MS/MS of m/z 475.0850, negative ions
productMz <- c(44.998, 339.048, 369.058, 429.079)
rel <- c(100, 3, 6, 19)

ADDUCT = [M+HCOO]-
NEUTRAL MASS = 430.0866
CANDIDATE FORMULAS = C20H19ClN4O3S (+0.4 ppm), C13H25Cl2N6O2PS (-1.5 ppm), C29H18S2 (+4.2 ppm); 163 CHNOPSFCl formulas within 5 ppm
FORMULA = C20H19ClN4O3S
SMILES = COC(=O)CC1N=C(c2ccc(Cl)cc2)c2c(sc(CO)c2C)-n2c(C)nnc21
INSTRUMENT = Orbitrap ID-X
COLLISION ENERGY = NCE 15/20/60 merged
